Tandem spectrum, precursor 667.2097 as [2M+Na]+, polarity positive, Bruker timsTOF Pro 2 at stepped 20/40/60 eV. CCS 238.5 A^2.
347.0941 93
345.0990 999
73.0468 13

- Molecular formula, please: C14H18N4O3S
- Major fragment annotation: 345.0990 C14H18N4NaO3S+
